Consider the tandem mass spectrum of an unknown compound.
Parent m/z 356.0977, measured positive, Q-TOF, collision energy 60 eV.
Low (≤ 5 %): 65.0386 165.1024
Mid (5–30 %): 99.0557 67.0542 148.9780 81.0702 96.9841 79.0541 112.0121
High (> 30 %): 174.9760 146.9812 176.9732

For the [M+H]+ case the neutral comes to 356.0977 - 1.0073 = 355.0904 Da.
Mass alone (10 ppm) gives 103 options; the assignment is C16H16ClF2N3O2, error +1.4 ppm, RDBE 9.
Identify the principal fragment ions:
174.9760 C7H2ClF2O+, loss of C9H15N3O
146.9812 C6H2ClF2+, loss of C10H15N3O2
112.0121 C6H2F2+, loss of C10H15ClN3O2
99.0557 C4H7N2O+, loss of C12H10ClF2NO
81.0702 C6H9+, loss of C10H8ClF2N3O2
79.0541 C6H7+, loss of C10H10ClF2N3O2
67.0542 C5H7+, loss of C11H10ClF2N3O2
65.0386 C5H5+, loss of C11H12ClF2N3O2
Identified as 4-chloro-2,5-difluoro-N-[(1S,3R)-3-[(5-methyl-1,3,4-oxadiazol-2-yl)methyl]cyclopentyl]benzamide (C16H16ClF2N3O2); SMILES: C(c1nnc(C)o1)C1CCC(NC(=O)c2cc(F)c(Cl)cc2F)C1
